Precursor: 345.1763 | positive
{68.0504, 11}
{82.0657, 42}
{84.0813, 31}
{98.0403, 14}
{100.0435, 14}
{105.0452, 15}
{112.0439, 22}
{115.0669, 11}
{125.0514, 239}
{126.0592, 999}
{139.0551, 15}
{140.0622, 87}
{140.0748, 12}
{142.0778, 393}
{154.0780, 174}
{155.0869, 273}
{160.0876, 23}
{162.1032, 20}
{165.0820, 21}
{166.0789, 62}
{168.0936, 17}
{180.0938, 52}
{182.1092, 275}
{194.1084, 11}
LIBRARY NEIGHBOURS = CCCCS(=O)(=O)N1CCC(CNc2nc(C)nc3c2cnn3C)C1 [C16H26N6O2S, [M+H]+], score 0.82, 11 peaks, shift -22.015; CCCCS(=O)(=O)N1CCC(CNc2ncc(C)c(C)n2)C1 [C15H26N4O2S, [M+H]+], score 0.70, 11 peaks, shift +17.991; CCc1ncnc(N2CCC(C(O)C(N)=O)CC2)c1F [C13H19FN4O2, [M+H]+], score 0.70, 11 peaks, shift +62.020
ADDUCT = [M+H]+
CANDIDATE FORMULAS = C16H31Cl2FO2 (+1.5 ppm), C14H24N4O6 (-1.6 ppm), C15H25FN4O2S (+2.3 ppm), C17H26ClFN2O2 (+6.8 ppm); 48 CHNOPSFCl formulas within 10 ppm
FORMULA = C15H25FN4O2S
SMILES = CCCCS(=O)(=O)N1CCC(CNc2ncnc(CC)c2F)C1
INSTRUMENT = Bruker timsTOF Pro 2
COLLISION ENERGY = 60 eV
CCS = 175.9
